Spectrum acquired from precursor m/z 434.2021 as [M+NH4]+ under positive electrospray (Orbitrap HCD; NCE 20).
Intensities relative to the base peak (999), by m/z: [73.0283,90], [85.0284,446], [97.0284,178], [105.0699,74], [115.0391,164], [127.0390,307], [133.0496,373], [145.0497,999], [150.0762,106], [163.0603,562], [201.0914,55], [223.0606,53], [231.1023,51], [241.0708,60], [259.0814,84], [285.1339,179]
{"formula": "C19H28O10", "np_class": "Shikimates and Phenylpropanoids; Phenylethanoids (C6-C2); Phenylethanoids", "groups": "alcohol; glycoside; benzene ring", "smiles": "OC1COC(OCC2OC(OCCc3ccccc3)C(O)C(O)C2O)C(O)C1O", "name": "2-Phenylethyl beta-primeveroside"}
